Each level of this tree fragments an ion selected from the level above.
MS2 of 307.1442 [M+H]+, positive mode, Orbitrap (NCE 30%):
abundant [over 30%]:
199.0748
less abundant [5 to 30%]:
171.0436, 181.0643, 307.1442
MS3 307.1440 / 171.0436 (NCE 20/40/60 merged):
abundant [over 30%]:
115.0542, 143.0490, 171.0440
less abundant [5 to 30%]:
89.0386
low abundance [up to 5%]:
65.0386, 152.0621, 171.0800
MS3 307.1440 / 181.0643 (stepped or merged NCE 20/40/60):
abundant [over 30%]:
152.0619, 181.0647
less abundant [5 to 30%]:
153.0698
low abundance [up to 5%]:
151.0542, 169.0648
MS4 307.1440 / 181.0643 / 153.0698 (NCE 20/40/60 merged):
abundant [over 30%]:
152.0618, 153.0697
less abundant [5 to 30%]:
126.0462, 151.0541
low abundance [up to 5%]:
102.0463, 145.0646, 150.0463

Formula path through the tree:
C19H19N2O2+, minus C8H12N2 gives C11H7O2+
C19H19N2O2+, minus C6H10N2O gives C13H9O+, minus CO gives C12H9+
1. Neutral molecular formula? C19H18N2O2
2. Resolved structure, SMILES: CCOc1ccc2ccccc2c1C(=O)NCc1cccnc1
